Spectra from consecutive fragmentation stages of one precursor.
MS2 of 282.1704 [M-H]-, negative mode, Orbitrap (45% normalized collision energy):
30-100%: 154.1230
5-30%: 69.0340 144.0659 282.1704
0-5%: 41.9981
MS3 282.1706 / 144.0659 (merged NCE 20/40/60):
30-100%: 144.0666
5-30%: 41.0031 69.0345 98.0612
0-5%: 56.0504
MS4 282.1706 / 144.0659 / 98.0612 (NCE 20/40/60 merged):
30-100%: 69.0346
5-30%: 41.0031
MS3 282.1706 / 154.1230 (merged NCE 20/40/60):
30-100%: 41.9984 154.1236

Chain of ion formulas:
C15H24NO4-, minus C9H14O gives C6H10NO3-, minus CH2O2 gives C5H8NO-
C15H24NO4-, minus C6H8O3 gives C9H16NO-
Q: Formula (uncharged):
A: C15H25NO4
Q: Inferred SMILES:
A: O=C(CC1CCCCCC1)N1CCC(O)(C(=O)O)CC1
